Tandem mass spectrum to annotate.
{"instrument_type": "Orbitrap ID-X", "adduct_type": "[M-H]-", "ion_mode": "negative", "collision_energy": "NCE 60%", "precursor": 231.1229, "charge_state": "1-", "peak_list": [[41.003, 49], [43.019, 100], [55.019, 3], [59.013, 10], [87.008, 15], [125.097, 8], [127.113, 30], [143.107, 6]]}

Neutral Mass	232.1311
Precursor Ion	C11H19O5-
Fragments	127.113 C8H15O-; 43.019 C2H3O-; 41.003 C2HO-
Diagnostic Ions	59.013 = acetate or sugar cross-ring ion
Formula	C11H20O5
Rdbe	2
Class	Hydroxy acids and derivatives / Medium-chain hydroxy acids and derivatives
Groups	carboxylic acid; alcohol
Smiles	C(=O)(O)CC(O)C(CCCCCC)C(=O)O
